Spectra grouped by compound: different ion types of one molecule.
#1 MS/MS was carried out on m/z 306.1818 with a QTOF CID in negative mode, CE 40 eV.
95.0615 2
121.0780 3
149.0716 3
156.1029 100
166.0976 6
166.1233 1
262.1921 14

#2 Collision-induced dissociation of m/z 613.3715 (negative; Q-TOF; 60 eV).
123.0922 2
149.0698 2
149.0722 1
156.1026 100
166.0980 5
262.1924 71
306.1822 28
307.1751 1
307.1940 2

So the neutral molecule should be 307.1891 from 306.1818 as [M-H]-, 307.1894 from 613.3715 as [2M-H]-.
formula	C16H25N3O3
fragments	from the [2M-H]- precursor, 306.1822 C16H24N3O3-; 262.1924 C15H24N3O-; 166.0980 C8H12N3O-; 156.1026 C8H14NO2-
smiles	Cc1nn(C)cc1CCC(=O)NC1(C(=O)O)CCC(C)CC1
